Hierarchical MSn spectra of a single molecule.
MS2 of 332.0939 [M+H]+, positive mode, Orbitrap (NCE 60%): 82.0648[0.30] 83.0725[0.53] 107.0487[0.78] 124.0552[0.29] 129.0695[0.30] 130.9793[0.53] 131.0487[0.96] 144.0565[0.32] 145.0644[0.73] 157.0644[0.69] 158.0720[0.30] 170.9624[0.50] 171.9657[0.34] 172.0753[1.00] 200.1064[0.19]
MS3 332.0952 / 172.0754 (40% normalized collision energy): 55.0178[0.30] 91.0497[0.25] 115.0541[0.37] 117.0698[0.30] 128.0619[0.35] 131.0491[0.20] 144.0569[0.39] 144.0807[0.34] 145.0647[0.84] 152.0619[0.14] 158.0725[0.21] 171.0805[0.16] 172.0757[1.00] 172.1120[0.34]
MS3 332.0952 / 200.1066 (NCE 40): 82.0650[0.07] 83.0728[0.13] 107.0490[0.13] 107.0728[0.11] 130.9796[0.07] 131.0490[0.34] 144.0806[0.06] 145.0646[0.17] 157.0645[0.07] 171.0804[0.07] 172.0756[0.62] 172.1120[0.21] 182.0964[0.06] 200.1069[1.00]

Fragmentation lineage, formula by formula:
C17H18NO4S+, minus C6H8O3S gives C11H10NO+
C17H18NO4S+, minus C4H4O3S gives C13H14NO+
1. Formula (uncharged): C17H17NO4S
2. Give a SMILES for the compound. O=S(=O)(c1ccoc1)N1CCCC2(C=Cc3ccccc3O2)C1
